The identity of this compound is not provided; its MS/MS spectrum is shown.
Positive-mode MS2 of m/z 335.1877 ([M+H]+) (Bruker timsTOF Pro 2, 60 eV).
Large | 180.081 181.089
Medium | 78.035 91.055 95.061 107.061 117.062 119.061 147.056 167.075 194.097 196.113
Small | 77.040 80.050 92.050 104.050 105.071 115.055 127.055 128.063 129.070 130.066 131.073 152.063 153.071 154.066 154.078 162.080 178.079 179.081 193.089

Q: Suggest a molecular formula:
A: C20H22N4O
Q: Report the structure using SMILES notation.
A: Cc1ccc(CC(NC(=O)C(C)n2cccn2)c2ccccn2)cc1
